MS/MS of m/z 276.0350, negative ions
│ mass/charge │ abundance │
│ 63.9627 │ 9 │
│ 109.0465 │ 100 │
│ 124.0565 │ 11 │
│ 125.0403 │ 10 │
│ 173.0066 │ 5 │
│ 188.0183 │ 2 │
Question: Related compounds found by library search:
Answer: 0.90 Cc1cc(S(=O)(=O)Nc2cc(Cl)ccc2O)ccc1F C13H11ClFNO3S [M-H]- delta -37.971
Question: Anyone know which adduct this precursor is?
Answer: [M-H]-
Question: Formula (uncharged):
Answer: C10H12FNO5S
Question: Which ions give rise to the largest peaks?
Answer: 109.0465 C7H6F-, 63.9627 O2S-
Question: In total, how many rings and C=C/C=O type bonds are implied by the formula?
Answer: 5
Question: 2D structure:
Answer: Cc1cc(S(=O)(=O)NC(CO)C(=O)O)ccc1F
Question: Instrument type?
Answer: Bruker timsTOF Pro 2
Question: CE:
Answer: 60 eV
Question: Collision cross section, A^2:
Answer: 156.1
